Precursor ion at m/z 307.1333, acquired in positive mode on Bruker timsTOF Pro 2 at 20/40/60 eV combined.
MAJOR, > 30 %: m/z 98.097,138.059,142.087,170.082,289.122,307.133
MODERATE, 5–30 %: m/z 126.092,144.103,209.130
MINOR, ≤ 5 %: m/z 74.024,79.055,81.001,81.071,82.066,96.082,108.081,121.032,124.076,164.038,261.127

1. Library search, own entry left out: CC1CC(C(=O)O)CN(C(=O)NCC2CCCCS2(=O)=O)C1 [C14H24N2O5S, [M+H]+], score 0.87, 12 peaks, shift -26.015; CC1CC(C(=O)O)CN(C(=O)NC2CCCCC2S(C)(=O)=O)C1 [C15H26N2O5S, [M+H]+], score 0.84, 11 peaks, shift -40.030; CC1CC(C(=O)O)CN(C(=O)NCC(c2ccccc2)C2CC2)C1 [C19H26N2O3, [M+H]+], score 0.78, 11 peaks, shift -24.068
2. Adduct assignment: [M+H]+
3. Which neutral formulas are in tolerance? C13H18N6OS (-0.8 ppm), C12H22N2O5S (+3.5 ppm), C10H16F6N4 (-6.2 ppm), C18H15FN4 (-6.7 ppm), C13H23FN2OS2 (+8.0 ppm); 42 CHNOPSFCl formulas within 10 ppm
4. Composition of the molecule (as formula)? C12H22N2O5S
5. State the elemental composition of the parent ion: C12H23N2O5S+
6. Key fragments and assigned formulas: 289.122 C12H21N2O4S+, 209.130 C11H17N2O2+, 170.082 C8H12NO3+, 144.103 C7H14NO2+, 142.087 C7H12NO2+, 138.059 C4H12NO2S+, 126.092 C7H12NO+, 98.097 C6H12N+
7. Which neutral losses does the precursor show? H2O (water) to 289.122
8. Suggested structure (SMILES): CC1CCN(C(=O)NCC(C)S(C)(=O)=O)CC1C(=O)O
